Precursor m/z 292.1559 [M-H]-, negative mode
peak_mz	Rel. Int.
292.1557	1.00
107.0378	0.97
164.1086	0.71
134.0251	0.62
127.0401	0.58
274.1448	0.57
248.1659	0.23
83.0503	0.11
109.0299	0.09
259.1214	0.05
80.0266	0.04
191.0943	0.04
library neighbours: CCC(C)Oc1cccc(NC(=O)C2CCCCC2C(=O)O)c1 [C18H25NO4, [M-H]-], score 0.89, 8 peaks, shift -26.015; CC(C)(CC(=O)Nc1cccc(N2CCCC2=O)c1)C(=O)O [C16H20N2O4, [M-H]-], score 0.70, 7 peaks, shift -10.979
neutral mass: 293.1627
formula: C16H23NO4
precursor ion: C16H22NO4-
groups: carboxylic acid; amide; benzene ring
smiles: CCC(C)Oc1cccc(NC(=O)CC(C)(C)C(=O)O)c1
instrument: Bruker timsTOF Pro 2
collision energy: stepped 20/40/60 eV
ccs: 178.2
